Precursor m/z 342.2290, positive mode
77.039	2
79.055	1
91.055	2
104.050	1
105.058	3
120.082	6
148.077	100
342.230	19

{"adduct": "[M+H]+", "formula": "C19H27N5O", "smiles": "CC(C)n1cnnc1C1CCCN(C(=O)c2ccc(N(C)C)cc2)C1", "name": "N,N-dimethyl-4-{3-[4-(propan-2-yl)-4H-1,2,4-triazol-3-yl]piperidine-1-carbonyl}aniline", "instrument": "Bruker timsTOF Pro 2", "collision_energy": "stepped 20/40/60 eV", "ccs": "187.4"}
